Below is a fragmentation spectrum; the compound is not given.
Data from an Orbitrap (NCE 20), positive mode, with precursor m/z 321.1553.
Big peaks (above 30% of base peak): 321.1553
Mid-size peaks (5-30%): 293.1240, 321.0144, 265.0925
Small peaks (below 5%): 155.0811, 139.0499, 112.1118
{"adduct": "[M+H]+", "formula": "C15H20N4O4", "smiles": "CCOC(=O)c1cnn(-c2nc(OCC)cc(OCC)n2)c1C", "name": "ethyl 1-(4,6-diethoxy-2-pyrimidinyl)-5-methyl-1H-pyrazole-4-carboxylate"}
